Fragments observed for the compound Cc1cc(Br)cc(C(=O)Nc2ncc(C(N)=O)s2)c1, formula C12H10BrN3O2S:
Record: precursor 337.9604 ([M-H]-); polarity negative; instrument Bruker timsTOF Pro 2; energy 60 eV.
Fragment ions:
strong (>30%): 78.919 236.966
medium (5-30%): 97.995 157.040 141.001
weak (<5%): 129.046 158.048 108.021 128.038
Collision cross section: 169.8
